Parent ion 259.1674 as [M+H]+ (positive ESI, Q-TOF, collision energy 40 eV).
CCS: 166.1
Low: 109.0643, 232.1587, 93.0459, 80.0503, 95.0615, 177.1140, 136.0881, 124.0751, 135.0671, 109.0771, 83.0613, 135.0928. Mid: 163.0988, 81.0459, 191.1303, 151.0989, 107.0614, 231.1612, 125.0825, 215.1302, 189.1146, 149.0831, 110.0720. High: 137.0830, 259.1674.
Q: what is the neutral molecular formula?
C13H18N6
Resolved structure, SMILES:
CNc1cc(N2CCC(c3cn[nH]c3)CC2)ncn1
